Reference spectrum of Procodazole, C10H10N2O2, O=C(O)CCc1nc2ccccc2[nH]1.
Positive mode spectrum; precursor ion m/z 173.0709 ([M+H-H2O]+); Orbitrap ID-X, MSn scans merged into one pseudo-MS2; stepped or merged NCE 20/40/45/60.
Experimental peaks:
big peaks, 30-100% at m/z 131.060 [C8H7N2+] 173.071 [C10H9N2O+] 145.076 [C9H9N2+].
mid-size peaks, 5-30% at m/z 104.049 95.049 65.039 51.023 92.049 77.038 [C6H5+].
small peaks, 0-5% at m/z 97.008 105.045 132.068 [C8H8N2+] 119.060 [C7H7N2+].
